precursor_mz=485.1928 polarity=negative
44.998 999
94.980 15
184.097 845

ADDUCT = [M+HCOO]-
FORMULA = C24H28N2O6
PRECURSOR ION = C25H29N2O8-
FRAGMENTS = 44.998 CHO2-
NAME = 1-(2H-1,3-BENZODIOXOL-5-YL)-2-(4-METHOXYPHENYL)-N-(3-METHOXYPROPYL)-6-OXOPIPERIDINE-3-CARBOXAMIDE
SMILES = COCCCNC(=O)C1CCC(=O)N(c2ccc3c(c2)OCO3)C1c1ccc(OC)cc1
INSTRUMENT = Orbitrap ID-X
COLLISION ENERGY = NCE 20%
